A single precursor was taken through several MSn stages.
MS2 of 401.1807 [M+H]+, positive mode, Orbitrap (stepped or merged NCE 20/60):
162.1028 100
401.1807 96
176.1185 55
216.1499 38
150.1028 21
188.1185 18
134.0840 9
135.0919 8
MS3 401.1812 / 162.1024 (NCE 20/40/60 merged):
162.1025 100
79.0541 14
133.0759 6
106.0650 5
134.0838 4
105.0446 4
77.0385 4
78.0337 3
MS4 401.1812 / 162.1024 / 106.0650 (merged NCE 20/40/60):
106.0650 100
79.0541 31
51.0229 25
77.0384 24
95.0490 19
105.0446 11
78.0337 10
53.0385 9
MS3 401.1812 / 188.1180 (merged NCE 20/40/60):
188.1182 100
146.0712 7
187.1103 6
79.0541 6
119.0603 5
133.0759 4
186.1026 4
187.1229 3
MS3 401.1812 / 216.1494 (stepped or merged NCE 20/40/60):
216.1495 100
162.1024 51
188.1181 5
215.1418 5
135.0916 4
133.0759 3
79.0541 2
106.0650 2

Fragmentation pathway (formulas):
C21H26FN4OS+, minus C12H14FNOS gives C9H12N3+, minus C2H4N2 gives C7H8N+
C21H26FN4OS+, minus C10H12FNOS gives C11H14N3+
C21H26FN4OS+, minus C8H8FNOS gives C13H18N3+
{"formula": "C21H25FN4OS", "smiles": "O=C(CSc1ccc(F)cc1)NC1CCN(c2cc3c(nn2)CCCC3)CC1"}
